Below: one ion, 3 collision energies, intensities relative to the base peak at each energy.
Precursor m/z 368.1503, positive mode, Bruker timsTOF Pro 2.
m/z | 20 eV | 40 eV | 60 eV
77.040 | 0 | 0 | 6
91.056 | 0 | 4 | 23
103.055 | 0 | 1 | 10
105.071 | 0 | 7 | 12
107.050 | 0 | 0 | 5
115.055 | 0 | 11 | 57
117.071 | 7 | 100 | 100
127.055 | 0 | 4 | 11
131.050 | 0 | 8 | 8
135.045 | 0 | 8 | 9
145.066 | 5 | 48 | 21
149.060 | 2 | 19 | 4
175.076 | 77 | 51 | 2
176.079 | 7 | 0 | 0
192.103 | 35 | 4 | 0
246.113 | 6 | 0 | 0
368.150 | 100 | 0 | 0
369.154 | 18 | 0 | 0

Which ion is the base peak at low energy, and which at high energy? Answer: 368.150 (C21H22NO5+) and 117.071 (C9H9+), respectively.
- Adduct: [M+H]+
- Determine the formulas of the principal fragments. 192.103 C11H14NO2+, 175.076 C11H11O2+, 149.060 C9H9O2+, 145.066 C10H9O+, 127.055 C10H7+, 117.071 C9H9+, 115.055 C9H7+, 105.071 C8H9+
- Molecular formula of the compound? C21H21NO5
- Known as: 4-{3-[2-(1,3-dioxaindan-5-yl)pyrrolidin-1-yl]-3-oxopropyl}benzoic acid
- Which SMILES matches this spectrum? O=C(O)c1ccc(CCC(=O)N2CCCC2c2ccc3c(c2)OCO3)cc1
